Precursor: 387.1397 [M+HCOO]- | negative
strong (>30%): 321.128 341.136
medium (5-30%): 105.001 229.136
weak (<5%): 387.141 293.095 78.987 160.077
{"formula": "C16H23FN2O3S", "precursor_ion": "C17H24FN2O5S-", "fragments": "341.136 C16H22FN2O3S-; 321.128 C16H21N2O3S-; 105.001 C3H5O2S-", "smiles": "CC(Cc1ccccc1F)C(=O)NCCN1CCS(=O)(=O)CC1", "instrument": "Bruker timsTOF Pro 2", "collision_energy": "20 eV", "ccs": "186.8"}
